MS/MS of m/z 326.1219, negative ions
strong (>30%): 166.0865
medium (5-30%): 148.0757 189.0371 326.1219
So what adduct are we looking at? [M-H]-. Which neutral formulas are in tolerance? C19H21NO2S (-0.4 ppm), C13H20F3NO5 (-0.6 ppm), C12H21N7S2 (-2.5 ppm), C14H21F4NOS (+3.6 ppm); 21 CHNOPSFCl formulas within 5 ppm. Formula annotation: C19H21NO2S. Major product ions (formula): 189.0371 C11H9OS-, 166.0865 C9H12NO2-, 148.0757 C9H10NO-. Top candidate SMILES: O=C(NCC(O)c1ccc(-c2cccs2)cc1)C1CC=CCC1. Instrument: Orbitrap ID-X. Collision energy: NCE 30%.
